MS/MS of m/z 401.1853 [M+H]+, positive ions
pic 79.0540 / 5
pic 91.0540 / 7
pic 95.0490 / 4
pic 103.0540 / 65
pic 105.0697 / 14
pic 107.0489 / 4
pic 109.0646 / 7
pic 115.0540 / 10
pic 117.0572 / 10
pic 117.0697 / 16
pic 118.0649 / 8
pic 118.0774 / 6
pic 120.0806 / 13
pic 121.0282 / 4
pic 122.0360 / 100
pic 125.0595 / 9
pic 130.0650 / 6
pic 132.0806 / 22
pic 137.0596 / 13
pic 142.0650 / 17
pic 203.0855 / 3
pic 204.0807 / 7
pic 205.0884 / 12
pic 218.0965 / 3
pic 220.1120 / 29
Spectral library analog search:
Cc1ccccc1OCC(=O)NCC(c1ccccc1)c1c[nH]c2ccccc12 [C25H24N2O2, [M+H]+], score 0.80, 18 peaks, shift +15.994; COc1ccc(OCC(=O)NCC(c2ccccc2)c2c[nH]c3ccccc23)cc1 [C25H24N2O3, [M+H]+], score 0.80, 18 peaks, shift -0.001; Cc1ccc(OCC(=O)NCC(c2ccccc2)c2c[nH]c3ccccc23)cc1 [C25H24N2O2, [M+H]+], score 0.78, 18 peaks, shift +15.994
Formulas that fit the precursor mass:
C15H30FN2O7P (+1.4 ppm), C25H24N2O3 (-1.7 ppm), C18H24N8OS (-3.4 ppm); 55 CHNOPSFCl formulas within 5 ppm
Molecular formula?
C25H24N2O3
In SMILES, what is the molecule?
COc1ccccc1OCC(=O)NCC(c1ccccc1)c1c[nH]c2ccccc12
Instrument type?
Orbitrap ID-X
Collision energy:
NCE 60
